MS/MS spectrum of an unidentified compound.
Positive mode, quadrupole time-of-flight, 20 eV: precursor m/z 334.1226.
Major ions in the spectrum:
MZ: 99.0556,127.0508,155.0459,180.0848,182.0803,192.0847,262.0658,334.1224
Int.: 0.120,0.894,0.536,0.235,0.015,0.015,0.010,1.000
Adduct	[M+H]+
Neutral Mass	333.1147
Precursor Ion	C16H20N3O3S+
Fragments	180.0848 C10H14NS+; 155.0459 C6H7N2O3+; 127.0508 C5H7N2O2+
Formula	C16H19N3O3S
Rdbe	9
Groups	amide, imide, urea, thioether, benzene ring
Smiles	CC1CCN(C(=O)CN2C(=O)CN(C)C2=O)c2ccccc2S1
